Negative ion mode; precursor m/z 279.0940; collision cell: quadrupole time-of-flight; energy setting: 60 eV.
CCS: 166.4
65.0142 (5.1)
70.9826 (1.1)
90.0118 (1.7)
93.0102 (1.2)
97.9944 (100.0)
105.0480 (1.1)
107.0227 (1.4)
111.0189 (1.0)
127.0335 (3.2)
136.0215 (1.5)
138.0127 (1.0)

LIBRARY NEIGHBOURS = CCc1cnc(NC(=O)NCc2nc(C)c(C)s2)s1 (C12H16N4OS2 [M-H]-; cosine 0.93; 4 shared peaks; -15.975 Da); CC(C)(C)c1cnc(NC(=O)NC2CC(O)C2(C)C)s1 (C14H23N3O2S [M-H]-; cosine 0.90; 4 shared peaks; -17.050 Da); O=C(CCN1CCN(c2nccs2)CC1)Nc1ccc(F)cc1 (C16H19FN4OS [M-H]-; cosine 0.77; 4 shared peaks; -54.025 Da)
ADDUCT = [M-H]-
NEUTRAL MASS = 280.0994
FORMULA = C12H16N4O2S
SMILES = CCNc1ncc(C(=O)N2CC3CC2(C(N)=O)C3)s1
NAME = 2-[2-(ethylamino)-1,3-thiazole-5-carbonyl]-2-azabicyclo[2.1.1]hexane-1-carboxamide
